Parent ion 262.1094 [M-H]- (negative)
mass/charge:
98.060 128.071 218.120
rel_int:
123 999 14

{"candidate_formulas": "C14H17NO4 (+3.5 ppm), C15H18FNS (+8.7 ppm), C7H14FN7O3 (+9.4 ppm); 15 CHNOPSFCl formulas within 10 ppm", "formula": "C14H17NO4", "fragments": "128.071 C6H10NO2-, 98.060 C5H8NO-", "rdbe": "7", "smiles": "O=C(O)c1cccc(CNC(=O)C2CCCOC2)c1", "instrument": "Bruker timsTOF Pro 2", "collision_energy": "40 eV", "ccs": "171.3"}
